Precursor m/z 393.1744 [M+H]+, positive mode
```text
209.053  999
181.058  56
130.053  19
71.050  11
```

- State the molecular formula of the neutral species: C19H22F2N4O3
- What's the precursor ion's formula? C19H23F2N4O3+
- Major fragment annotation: 209.053 C10H7F2N2O+, 181.058 C9H7F2N2+
- Which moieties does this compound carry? amide; benzene ring; piperazine; imidazole
- Molecular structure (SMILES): Cn1c(C(F)F)nc2cc(C(=O)N3CCN(C(=O)C4CCCO4)CC3)ccc21
- Best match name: 2-(difluoromethyl)-1-methyl-5-[4-(oxolane-2-carbonyl)piperazine-1-carbonyl]-1H-1,3-benzodiazole
- Which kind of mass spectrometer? Bruker timsTOF Pro 2
- CE: 40 eV
- CCS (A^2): 197.4
